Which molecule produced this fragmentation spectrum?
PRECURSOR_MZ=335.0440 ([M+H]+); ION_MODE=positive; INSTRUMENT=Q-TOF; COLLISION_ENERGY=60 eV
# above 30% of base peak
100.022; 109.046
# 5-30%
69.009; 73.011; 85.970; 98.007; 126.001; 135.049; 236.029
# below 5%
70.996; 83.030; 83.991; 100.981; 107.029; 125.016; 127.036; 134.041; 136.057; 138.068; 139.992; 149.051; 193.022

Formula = C14H11FN4OS2
Smiles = Cc1ncsc1C(=O)Nc1nnc(Cc2cccc(F)c2)s1
